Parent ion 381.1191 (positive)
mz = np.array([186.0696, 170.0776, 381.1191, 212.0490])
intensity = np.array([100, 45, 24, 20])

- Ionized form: [M+H]+
- Candidate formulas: C17H18F2N4O2S (-0.1 ppm), C22H21ClN2S (+1.1 ppm), C11H18ClFN8O4 (-1.4 ppm), C12H21FN6O3S2 (+4.6 ppm); 72 CHNOPSFCl formulas within 5 ppm
- Which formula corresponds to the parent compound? C17H18F2N4O2S
- Name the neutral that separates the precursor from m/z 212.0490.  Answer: C9H9F2N
- Canonical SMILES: O=C(Nc1nnc(C2CCOCC2)s1)NC1CC1c1c(F)cccc1F
- Instrument: Orbitrap ID-X
- CE: NCE 20
